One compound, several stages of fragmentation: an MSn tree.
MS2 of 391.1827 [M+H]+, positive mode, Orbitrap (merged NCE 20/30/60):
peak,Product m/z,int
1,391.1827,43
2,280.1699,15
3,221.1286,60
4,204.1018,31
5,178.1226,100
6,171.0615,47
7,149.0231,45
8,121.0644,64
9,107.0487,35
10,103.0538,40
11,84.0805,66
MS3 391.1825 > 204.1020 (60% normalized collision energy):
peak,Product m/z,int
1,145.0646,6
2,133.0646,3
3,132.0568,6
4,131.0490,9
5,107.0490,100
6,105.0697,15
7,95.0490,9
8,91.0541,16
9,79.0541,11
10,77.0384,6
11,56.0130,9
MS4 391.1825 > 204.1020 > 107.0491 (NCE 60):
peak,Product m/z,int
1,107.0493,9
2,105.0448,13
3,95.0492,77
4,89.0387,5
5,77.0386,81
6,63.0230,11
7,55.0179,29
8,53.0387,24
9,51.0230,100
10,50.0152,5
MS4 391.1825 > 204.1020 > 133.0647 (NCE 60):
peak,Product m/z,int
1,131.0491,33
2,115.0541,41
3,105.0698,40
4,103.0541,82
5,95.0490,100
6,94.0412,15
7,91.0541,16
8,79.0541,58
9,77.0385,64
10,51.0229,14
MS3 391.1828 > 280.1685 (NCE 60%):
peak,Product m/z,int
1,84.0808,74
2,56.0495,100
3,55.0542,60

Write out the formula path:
C21H25F2N2O3+ -(C9H11F2NO)-> C12H14NO2+ -(C5H7NO)-> C7H7O+
C21H25F2N2O3+ -(C9H11F2NO)-> C12H14NO2+ -(C3H5NO)-> C9H9O+
Composition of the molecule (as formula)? C21H24F2N2O3. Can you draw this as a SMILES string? CC(NC(=O)N1CCC(c2ccc(O)cc2)CC1)c1cccc(OC(F)F)c1. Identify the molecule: N-{1-[3-(difluoromethoxy)phenyl]ethyl}-4-(4-hydroxyphenyl)piperidine-1-carboxamide.
